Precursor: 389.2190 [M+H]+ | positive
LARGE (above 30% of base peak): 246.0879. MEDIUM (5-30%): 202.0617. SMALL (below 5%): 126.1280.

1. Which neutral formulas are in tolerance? C15H31F3N4O2S (-0.7 ppm), C20H28N4O4 (+1.7 ppm), C23H27F3N2 (-2.3 ppm), C16H32F3N2O3P (+3.8 ppm), C12H33ClN8O2S (-4.8 ppm); 34 CHNOPSFCl formulas within 5 ppm
2. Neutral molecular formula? C20H28N4O4
3. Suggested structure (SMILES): O=C(NCC1(O)CCCCCC1)Nc1ccc2nc(N3CCOCC3)oc2c1
4. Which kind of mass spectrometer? Orbitrap ID-X
5. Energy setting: 45% (normalized)
